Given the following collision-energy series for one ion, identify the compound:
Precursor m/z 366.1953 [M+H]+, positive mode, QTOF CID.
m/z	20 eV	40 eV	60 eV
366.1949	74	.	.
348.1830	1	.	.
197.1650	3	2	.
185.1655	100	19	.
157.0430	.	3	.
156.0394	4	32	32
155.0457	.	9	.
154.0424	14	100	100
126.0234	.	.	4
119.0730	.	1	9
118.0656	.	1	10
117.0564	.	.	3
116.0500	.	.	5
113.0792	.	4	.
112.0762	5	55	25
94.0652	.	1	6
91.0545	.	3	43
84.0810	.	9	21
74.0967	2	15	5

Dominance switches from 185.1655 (C10H21N2O+) to 154.0424 (C8H9ClN+) across the collision energy range.
1. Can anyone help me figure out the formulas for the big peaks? 185.1655 C10H21N2O+, 154.0424 C8H9ClN+, 118.0656 C8H8N+, 112.0762 C6H10NO+, 91.0545 C7H7+, 84.0810 C5H10N+, 74.0967 C4H12N+
2. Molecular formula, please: C19H28ClN3O2
3. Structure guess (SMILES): Cc1ccc(Cl)c(NCC(=O)N2CCC(C(=O)N(C)C(C)C)CC2)c1
